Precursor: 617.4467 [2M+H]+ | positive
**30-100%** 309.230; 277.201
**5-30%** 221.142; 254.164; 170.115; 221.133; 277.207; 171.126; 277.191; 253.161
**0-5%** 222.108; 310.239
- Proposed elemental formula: C16H28N4O2
- Formula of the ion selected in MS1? C32H57N8O4+
- Exercise: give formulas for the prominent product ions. 309.230 C16H29N4O2+; 277.201 C15H25N4O+
- Which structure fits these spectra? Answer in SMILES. COC1(C)CCCN(C(=O)Nc2cnn(C(C)(C)C)c2)CC1
- Instrument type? Bruker timsTOF Pro 2
- Which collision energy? 40 eV
